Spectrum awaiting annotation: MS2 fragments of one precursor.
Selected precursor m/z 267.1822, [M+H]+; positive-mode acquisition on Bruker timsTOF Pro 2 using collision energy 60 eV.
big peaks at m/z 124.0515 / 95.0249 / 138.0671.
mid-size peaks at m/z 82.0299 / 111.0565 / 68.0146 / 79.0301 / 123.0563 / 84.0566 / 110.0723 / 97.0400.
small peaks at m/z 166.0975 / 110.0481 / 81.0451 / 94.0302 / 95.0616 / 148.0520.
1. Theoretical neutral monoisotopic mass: 266.1743
2. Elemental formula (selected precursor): C13H23N4O2+
3. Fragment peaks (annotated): 138.0671 C6H8N3O+; 124.0515 C5H6N3O+; 123.0563 C6H7N2O+; 111.0565 C5H7N2O+; 95.0249 C4H3N2O+; 82.0299 C4H4NO+; 79.0301 C4H3N2+; 68.0146 C3H2NO+
4. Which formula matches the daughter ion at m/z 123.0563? C6H7N2O+
5. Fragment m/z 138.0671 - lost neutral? C7H15NO
6. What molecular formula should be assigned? C13H22N4O2
7. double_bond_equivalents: 5
8. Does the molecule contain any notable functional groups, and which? amide; aniline nitrogen; pyrimidine
9. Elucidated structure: CCOc1cc(N(C)CC(=O)NC(C)(C)C)ncn1
10. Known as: N-tert-butyl-2-[(6-ethoxypyrimidin-4-yl)(methyl)amino]acetamide
